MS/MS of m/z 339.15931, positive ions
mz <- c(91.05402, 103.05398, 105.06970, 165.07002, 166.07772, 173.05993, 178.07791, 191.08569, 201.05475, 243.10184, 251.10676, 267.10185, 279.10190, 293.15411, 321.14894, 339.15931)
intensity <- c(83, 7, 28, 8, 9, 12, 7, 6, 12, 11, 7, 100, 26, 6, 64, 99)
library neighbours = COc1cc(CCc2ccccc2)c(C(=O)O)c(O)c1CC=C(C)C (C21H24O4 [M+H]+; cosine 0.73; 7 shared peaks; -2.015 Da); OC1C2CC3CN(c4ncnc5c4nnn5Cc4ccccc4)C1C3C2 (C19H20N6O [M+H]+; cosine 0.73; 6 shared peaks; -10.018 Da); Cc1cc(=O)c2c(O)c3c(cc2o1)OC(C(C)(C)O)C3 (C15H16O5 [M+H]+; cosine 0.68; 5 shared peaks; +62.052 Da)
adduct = [M+H-H2O]+
formula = C21H24O5
precursor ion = C21H23O4+
fragments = 321.14894 C21H21O3+; 279.10190 C18H15O3+; 267.10185 C17H15O3+; 243.10184 C15H15O3+; 201.05475 C12H9O3+; 173.05993 C11H9O2+; 105.06970 C8H9+; 91.05402 C7H7+
diagnostic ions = 91.05402 = benzyl/tropylium
class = Phenylpropanoids and polyketides > Stilbenes
smiles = COc1cc(CCc2ccccc2)c(C(=O)O)c2c1CC(C(C)(C)O)O2
instrument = Orbitrap ID-X
collision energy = NCE 20/30/60 merged
